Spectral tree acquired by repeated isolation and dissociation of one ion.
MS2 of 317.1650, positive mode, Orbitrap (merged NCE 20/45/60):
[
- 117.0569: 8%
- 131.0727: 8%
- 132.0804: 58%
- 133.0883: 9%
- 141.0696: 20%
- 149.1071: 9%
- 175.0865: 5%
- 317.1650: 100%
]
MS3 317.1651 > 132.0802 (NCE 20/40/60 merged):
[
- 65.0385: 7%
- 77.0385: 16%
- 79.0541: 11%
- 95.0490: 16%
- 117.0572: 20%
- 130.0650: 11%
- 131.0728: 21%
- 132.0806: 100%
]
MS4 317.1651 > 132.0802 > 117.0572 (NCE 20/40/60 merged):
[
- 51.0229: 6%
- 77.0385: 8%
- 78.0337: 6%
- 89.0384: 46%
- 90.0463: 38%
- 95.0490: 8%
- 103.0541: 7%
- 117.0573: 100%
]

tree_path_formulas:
C21H21N2O+ -(C12H11NO)-> C9H10N+ -(CH3)-> C8H7N+
{"adduct": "[M+H]+", "formula": "C21H20N2O", "smiles": "O=C(Cc1cccc2ccccc12)NCc1ccc(C2CC2)nc1"}
